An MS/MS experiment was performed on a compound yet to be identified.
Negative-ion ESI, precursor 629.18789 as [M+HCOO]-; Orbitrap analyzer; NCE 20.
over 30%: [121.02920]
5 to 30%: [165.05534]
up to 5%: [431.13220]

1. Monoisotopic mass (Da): 584.1894
2. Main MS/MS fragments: 165.05534 C9H9O3-, 121.02920 C7H5O2-
3. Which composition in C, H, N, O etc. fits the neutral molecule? C30H32O12
4. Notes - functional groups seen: ester, alcohol, glycoside, benzene ring
5. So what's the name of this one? Benzoylpaeoniflorin
6. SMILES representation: O=C(OCC12C3OC4(O)CC(C)(O3)C1(OC1OC(COC(=O)c3ccccc3)C(O)C(O)C1O)CC42)c1ccccc1
